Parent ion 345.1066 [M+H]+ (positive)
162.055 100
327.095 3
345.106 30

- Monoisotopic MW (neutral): 344.0984
- Formula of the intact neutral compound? C15H15F3N2O4
- Output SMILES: C1C(C(=O)O)C(C(F)(F)F)CN1C(=O)c1cccc(C(=O)NC)c1
- MS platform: Bruker timsTOF Pro 2
- Which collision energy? 20 eV
- CCS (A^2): 175.2
